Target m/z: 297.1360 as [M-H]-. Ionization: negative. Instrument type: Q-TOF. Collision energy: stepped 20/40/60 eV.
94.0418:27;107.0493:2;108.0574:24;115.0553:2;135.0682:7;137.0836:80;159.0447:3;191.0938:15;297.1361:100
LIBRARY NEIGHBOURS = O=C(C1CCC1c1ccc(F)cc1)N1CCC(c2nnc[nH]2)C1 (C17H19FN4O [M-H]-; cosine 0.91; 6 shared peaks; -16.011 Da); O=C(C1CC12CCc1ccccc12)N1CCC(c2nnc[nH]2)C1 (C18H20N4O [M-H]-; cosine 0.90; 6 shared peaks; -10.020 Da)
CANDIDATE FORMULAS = C16H18N4O2 (+1.0 ppm), C15H23ClN2O2 (-5.1 ppm), C11H24FN2O4P (-8.4 ppm); 27 CHNOPSFCl formulas within 10 ppm
FORMULA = C16H18N4O2
PRECURSOR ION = C16H17N4O2-
SMILES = O=C(C1CCc2ccccc2O1)N1CCC(c2nnc[nH]2)C1
